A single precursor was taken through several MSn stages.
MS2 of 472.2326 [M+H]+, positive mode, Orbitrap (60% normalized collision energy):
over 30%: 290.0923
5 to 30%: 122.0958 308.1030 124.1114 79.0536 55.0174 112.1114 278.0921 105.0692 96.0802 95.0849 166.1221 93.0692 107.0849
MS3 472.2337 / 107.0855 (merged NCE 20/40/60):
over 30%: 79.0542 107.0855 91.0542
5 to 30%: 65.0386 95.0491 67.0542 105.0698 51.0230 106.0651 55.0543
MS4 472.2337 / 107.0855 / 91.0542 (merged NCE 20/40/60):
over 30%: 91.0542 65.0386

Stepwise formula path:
C27H30N5O3+, minus C19H19N5O3 gives C8H11+, minus CH4 gives C7H7+
Question: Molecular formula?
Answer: C27H29N5O3
Question: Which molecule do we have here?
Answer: Zanubrutinib
Question: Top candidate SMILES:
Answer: C=CC(=O)N1CCC(C2CCNc3c(C(N)=O)c(-c4ccc(Oc5ccccc5)cc4)nn32)CC1
